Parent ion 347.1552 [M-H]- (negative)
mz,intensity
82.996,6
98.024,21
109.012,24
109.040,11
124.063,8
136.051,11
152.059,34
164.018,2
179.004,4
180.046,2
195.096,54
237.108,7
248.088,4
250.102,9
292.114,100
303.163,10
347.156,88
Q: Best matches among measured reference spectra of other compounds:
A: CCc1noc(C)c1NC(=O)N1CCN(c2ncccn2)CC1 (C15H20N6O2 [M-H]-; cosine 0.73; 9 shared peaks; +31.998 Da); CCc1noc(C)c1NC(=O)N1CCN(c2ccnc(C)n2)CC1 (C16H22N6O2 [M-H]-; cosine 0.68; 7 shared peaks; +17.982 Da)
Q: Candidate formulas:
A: C11H23F3N4O5 (+1.2 ppm), C17H24N4O2S (+1.4 ppm), C14H25FN4O3S (-1.9 ppm); 57 CHNOPSFCl formulas within 10 ppm
Q: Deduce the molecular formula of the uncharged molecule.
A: C17H24N4O2S
Q: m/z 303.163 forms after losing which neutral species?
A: CO2
Q: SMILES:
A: CCc1noc(C)c1NC(=O)N1CCN(C(C)c2ccsc2)CC1
Q: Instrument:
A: Bruker timsTOF Pro 2
Q: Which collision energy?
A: 20/40/60 eV combined
Q: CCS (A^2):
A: 191.9
